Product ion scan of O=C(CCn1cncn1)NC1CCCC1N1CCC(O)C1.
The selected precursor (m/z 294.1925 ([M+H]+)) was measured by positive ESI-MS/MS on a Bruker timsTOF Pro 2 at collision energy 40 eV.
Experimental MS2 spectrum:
(138.0920, 100) = C8H12NO+; (84.0811, 47) = C5H10N+; (72.0445, 25) = C3H6NO+; (67.0547, 5) = C5H7+; (154.1234, 4) = C9H16NO+; (88.0755, 3) = C4H10NO+
